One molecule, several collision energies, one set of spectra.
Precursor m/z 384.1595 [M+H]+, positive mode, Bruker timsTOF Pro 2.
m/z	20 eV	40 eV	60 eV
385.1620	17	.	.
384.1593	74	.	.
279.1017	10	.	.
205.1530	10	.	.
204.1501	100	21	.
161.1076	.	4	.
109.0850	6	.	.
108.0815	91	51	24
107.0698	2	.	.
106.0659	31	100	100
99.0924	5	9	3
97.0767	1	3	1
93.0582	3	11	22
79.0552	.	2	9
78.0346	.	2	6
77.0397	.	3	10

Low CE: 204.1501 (C12H18N3+) most intense. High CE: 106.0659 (C7H8N+) most intense.
Fragments	279.1017 C13H16ClN4O+, 204.1501 C12H18N3+, 108.0815 C7H10N+, 106.0659 C7H8N+, 93.0582 C6H7N+
Formula	C20H22ClN5O
Smiles	Cc1ncccc1CN1CCN(Cc2nc(-c3ccc(Cl)cc3)no2)CC1
